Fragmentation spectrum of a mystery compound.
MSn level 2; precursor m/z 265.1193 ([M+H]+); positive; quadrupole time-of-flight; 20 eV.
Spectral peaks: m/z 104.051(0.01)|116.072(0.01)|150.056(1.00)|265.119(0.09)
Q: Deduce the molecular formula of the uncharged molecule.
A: C13H16N2O4
Q: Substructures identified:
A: carboxylic acid, amide, pyridine
Q: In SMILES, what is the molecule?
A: O=C(NC(Cc1ccncc1)C(=O)O)C1CCOC1
